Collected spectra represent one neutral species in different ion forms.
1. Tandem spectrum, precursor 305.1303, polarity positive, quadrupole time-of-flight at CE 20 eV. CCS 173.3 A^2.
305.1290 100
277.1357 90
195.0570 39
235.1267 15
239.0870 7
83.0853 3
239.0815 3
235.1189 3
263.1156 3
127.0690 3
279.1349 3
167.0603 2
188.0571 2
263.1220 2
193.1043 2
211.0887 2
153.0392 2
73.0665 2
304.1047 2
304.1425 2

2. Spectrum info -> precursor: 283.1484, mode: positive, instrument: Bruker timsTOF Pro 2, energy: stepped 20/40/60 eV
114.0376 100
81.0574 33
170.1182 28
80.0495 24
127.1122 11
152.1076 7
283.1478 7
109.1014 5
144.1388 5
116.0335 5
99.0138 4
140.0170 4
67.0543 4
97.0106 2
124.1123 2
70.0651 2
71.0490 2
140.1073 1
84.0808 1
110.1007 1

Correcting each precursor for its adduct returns 282.1411 from 305.1303 as [M+Na]+; 282.1411 from 283.1484 as [M+H]+.
Predicted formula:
C14H22N2O2S
Write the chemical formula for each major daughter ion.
from the [M+H]+ precursor, 170.1182 C9H16NO2+; 127.1122 C8H15O+; 114.0376 C5H8NS+; 81.0574 C5H7N+; 80.0495 C5H6N+
In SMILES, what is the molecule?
C1CCOC(CCCNC(=O)Nc2cscc2C)C1
